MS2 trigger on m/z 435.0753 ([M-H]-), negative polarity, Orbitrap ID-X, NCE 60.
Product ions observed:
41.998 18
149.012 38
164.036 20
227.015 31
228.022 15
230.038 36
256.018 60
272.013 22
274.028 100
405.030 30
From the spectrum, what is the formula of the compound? C23H17ClN2O5
Predicted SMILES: COc1ccc(OC)c(NC(=O)c2ccc3c(c2)C(=O)N(c2ccc(Cl)cc2)C3=O)c1
